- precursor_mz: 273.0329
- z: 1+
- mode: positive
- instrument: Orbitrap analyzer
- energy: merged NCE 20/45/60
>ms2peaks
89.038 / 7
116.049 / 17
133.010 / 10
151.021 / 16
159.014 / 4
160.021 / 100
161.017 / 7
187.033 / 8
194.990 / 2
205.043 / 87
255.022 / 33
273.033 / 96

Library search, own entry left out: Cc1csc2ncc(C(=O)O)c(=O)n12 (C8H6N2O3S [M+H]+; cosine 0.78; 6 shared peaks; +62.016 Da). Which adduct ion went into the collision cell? [M+H]+. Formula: C13H8N2O3S. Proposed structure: O=C(O)c1cnc2scc(-c3ccccc3)n2c1=O.
